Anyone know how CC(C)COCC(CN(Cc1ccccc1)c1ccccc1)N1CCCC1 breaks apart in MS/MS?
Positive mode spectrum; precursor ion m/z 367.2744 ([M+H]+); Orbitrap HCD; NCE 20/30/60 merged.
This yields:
**Major (>30%)** 84.080 [C5H10N+]	184.169 [C11H22NO+]
**Moderate (5-30%)** 91.054 [C7H7+]	196.112 [C14H14N+]	367.274 [C24H35N2O+]
**Minor (<5%)** 42.034 [C2H4N+]	110.096 [C7H12N+]	296.201 [C20H26NO+]
